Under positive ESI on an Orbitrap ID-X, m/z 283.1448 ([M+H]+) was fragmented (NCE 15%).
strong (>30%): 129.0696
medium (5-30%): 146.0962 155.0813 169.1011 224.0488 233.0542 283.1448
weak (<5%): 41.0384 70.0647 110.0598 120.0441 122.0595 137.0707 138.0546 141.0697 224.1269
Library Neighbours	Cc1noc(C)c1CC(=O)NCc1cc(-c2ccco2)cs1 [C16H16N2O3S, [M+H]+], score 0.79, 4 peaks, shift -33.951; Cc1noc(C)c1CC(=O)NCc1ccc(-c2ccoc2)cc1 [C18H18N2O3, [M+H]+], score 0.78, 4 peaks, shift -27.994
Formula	C17H18N2O2
Fragments	155.0813 C7H11N2O2+; 146.0962 C10H12N+; 137.0707 C7H9N2O+; 129.0696 C10H9+; 110.0598 C6H8NO+
Smiles	c12ccccc1CC1C(NC(=O)C3CC(C4CC4)=NO3)C21
